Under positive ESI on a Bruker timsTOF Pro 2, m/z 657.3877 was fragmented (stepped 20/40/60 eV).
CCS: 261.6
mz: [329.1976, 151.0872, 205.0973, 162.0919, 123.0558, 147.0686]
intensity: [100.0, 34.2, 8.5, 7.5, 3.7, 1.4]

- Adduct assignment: [2M+H]+
- Write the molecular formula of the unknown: C18H24N4O2
- Elucidated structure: CCn1nc(C)c(C(=O)N2CCC(c3cccnc3OC)C2)c1C
